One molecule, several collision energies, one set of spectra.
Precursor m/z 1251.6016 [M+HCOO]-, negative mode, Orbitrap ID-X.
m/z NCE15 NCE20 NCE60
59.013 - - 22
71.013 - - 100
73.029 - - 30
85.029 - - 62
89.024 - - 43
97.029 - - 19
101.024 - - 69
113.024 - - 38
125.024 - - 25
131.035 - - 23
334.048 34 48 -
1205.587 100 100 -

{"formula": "C58H94O26", "class": "Lipids and lipid-like molecules > Prenol lipids > Triterpenoids", "np_class": "Terpenoids; Triterpenoids; Oleanane triterpenoids", "smiles": "CC(C)=CC1CC(C)(O)C2C3CCC4C5(C)CCC(OC6OCC(O)C(OC7OC(COC8OC(CO)C(O)C(O)C8O)C(O)C(O)C7OC7OCC(O)C(O)C7O)C6OC6OC(C)C(O)C(O)C6O)C(C)(C)C5CCC4(C)C34COC2(C4)O1", "name": "Jujuboside A", "main_family": "Rhamnaceae"}
